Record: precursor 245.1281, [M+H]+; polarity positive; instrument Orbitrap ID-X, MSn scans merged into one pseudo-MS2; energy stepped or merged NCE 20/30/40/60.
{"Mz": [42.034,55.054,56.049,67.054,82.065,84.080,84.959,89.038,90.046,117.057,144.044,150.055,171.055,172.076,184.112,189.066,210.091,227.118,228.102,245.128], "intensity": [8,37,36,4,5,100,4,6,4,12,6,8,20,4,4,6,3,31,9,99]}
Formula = C14H16N2O2
Groups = carboxylic acid, secondary amine, benzene ring, indole, piperidine
Smiles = O=C(O)c1ccc2[nH]cc(C3CCNCC3)c2c1
